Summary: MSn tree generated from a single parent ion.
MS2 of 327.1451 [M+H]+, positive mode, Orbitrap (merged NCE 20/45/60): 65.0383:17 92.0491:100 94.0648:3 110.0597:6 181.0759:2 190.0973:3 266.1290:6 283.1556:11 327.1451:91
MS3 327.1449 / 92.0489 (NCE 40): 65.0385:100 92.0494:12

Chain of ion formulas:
C17H19N4O3+, minus C11H13N3O3 gives C6H6N+
formula: C17H18N4O3
smiles: C1(=O)CCCN1c1cc(CNC(=O)OCc2cccnc2)ccn1
